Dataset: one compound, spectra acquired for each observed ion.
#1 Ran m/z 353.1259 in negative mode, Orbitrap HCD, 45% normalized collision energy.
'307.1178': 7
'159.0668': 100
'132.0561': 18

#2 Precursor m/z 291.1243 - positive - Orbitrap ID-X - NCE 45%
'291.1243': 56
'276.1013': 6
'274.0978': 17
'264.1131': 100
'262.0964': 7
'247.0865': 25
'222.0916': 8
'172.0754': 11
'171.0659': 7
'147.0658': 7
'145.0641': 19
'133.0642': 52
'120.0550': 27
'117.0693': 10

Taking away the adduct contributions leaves 308.1277 from 353.1259 as [M+HCOO]-, 308.1276 from 291.1243 as [M+H-H2O]+.
1. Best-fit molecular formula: C17H16N4O2
2. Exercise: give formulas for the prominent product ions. from the [M+H-H2O]+ precursor, 274.0978 C17H12N3O+; 264.1131 C16H14N3O+; 145.0641 C10H9O+; 133.0642 C9H9O+; 117.0693 C9H9+
3. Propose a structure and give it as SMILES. OC(CNc1ncnc2ncccc12)c1ccc2c(c1)CCO2
